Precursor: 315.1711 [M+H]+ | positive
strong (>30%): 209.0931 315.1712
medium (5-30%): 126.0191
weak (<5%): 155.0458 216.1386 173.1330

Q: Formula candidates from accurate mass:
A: C15H23FN2O4 (-1.2 ppm), C10H24ClFN6O2 (+1.6 ppm), C18H22N2O3 (+2.5 ppm), C16H27O4P (-2.8 ppm); 35 CHNOPSFCl formulas within 10 ppm
Q: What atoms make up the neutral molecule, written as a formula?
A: C18H22N2O3
Q: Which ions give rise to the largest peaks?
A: 209.0931 C10H13N2O3+, 155.0458 C6H7N2O3+, 126.0191 C5H4NO3+
Q: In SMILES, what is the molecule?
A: COc1cc(C(=O)N2CCC(c3cc(C)ccc3C)CC2)on1
Q: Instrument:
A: Bruker timsTOF Pro 2
Q: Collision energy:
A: 20 eV
Q: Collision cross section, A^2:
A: 181.2
